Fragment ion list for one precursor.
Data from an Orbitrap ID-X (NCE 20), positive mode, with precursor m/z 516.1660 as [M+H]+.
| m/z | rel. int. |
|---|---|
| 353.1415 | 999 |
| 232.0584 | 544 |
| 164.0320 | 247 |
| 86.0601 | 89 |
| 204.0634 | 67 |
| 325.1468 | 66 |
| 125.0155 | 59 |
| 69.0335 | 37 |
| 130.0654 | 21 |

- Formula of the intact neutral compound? C27H25ClF3N3O2
- In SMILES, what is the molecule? CC(NC(=O)C(C)(C)Oc1ccc(C(F)(F)F)cn1)C(Cc1ccc(Cl)cc1)c1cccc(C#N)c1
